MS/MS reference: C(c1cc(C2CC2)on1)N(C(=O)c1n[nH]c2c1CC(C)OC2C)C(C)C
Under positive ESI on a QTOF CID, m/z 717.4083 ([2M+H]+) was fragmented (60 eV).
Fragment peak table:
high: 179.0822 [C9H11N2O2+]; 181.1342 [C10H17N2O+]. mid: 317.1614 [C16H21N4O3+]; 299.1507 [C16H19N4O2+]; 208.1092 [C10H14N3O2+]; 161.0720 [C9H9N2O+]. low: 139.0873 [C7H11N2O+]; 190.0977 [C10H12N3O+]; 250.1551 [C13H20N3O2+].
